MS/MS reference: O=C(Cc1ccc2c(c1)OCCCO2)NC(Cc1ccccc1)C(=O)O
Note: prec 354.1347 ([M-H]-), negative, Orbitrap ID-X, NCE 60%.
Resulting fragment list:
> 30 % at m/z 72.008 [C2H2NO2-], 147.044 [C9H7O2-], 164.070 [C9H10NO2-].
≤ 5 % at m/z 41.998 [CNO-], 91.054 [C7H7-], 103.054 [C8H7-], 133.065 [C9H9O-].
